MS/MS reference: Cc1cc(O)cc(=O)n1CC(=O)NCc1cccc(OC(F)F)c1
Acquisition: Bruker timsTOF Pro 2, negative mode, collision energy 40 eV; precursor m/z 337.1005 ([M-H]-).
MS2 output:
mass_to_charge = { 92.0503, 94.0660, 96.0452, 111.0449, 120.0455, 122.0240, 122.0614, 123.0329, 124.0400, 136.0403, 138.0557, 148.0400, 162.0437, 164.0351, 219.1143, 255.0588, 269.1118, 287.1039, 319.0900, 337.1005 };
intensity = { 6, 37, 100, 9, 26, 10, 9, 6, 77, 67, 96, 15, 34, 99, 10, 24, 15, 4, 13, 10 };
CCS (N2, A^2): 168.2
